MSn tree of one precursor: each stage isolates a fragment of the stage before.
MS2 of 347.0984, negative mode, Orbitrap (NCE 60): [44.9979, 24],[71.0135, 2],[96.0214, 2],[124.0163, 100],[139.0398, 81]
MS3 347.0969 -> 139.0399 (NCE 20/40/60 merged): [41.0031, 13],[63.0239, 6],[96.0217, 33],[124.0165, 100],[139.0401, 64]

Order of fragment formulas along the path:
C14H19O10- -(C7H12O7)-> C7H7O3-
- Precursor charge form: [M+HCOO]-
- Formula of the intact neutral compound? C13H18O8
- Top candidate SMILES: COc1cc(O)cc(OC2OC(CO)C(O)C(O)C2O)c1
- Which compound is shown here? 3-methoxy-5-hydroxyphenol-1-O-beta-d-glucopyranoside
